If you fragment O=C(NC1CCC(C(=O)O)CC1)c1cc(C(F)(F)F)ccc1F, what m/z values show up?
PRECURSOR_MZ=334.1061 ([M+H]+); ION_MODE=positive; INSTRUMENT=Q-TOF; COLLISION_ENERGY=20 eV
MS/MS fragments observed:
strong (>30%): 191.012 316.096
medium (5-30%): 208.039 334.107
CCS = 170.1
